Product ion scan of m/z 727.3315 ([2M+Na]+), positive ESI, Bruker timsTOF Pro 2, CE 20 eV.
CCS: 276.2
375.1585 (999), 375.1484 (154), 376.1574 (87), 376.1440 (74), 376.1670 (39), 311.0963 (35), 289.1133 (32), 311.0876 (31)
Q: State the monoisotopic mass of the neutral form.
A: 352.1699
Q: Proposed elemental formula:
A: C20H21FN4O
